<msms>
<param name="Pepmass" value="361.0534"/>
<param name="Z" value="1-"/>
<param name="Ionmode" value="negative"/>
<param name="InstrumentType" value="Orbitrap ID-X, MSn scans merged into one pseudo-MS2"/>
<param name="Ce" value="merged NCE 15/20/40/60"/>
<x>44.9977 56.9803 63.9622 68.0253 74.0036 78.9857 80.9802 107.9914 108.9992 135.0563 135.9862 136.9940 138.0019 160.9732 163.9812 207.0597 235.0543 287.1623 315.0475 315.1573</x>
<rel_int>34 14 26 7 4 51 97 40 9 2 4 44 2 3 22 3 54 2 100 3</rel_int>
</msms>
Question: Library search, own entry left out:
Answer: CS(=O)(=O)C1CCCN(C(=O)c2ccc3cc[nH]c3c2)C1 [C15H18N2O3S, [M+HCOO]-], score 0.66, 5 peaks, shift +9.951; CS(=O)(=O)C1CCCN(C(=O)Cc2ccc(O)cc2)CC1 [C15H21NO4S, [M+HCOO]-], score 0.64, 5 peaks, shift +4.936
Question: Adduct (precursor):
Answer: [M+HCOO]-
Question: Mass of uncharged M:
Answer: 316.0551
Question: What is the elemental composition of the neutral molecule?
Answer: C12H16N2O4S2
Question: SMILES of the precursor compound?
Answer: CS(=O)(=O)c1cc(C(=O)NCC(=O)N2CCCC2)cs1
